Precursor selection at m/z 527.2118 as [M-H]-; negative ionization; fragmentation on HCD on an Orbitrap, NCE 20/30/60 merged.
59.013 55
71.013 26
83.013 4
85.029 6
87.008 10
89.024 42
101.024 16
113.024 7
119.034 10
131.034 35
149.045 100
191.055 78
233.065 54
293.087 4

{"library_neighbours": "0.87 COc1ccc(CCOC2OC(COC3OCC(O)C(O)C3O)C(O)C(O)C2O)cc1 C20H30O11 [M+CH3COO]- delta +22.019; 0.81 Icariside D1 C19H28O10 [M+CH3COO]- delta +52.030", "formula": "C25H36O12", "name": "Coreoside b", "smiles": "OCC=CC#CC#CC=CCCC(CCO)OC1OC(CO)C(O)C(O)C1OC1OCC(O)C(O)C1O"}
